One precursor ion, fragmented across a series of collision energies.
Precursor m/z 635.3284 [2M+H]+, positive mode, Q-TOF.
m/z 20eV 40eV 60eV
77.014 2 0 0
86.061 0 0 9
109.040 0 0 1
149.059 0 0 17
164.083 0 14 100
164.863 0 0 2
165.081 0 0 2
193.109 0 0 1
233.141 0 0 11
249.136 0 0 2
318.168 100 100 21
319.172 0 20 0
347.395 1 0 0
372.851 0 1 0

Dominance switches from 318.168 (C14H20N7O2+) to 164.083 (C8H10N3O+) across the collision energy range.
1. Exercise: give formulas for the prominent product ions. 318.168 C14H20N7O2+; 233.141 C12H17N4O+; 164.083 C8H10N3O+
2. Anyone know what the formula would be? C14H19N7O2
3. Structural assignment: CN(C)c1ccc(NC(=O)N2CC(O)C(n3ccnn3)C2)cn1
4. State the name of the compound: rac-(3R,4R)-N-[6-(dimethylamino)pyridin-3-yl]-3-hydroxy-4-(1H-1,2,3-triazol-1-yl)pyrrolidine-1-carboxamide
